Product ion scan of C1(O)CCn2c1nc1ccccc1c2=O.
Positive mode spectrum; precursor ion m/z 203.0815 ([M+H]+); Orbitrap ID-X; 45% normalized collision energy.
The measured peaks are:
{"ions": [[82.0283, 0.147], [130.0647, 0.036], [157.0756, 0.050], [158.0596, 0.033], [184.0630, 0.027], [185.0706, 1.000], [203.0813, 0.034]]}
